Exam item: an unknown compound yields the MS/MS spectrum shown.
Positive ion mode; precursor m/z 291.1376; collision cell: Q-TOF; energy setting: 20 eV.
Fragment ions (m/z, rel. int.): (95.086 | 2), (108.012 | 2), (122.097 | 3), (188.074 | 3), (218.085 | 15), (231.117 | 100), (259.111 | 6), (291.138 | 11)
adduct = [M+H]+
formula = C12H22N2O4S
smiles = COC(=O)C12CCCCC1CN(S(=O)(=O)N(C)C)C2
